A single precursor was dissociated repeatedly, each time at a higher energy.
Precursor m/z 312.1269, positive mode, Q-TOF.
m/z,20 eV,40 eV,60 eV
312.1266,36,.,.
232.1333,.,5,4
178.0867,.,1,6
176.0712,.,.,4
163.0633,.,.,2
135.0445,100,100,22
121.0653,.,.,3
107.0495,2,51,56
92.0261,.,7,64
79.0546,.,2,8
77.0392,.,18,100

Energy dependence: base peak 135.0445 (C8H7O2+) at low CE -> 77.0392 (C6H5+) at high CE.
Adduct	[M+H]+
Formula	C15H21NO4S
Smiles	COc1cccc(C(=O)N2CCCC(CS(C)(=O)=O)C2)c1
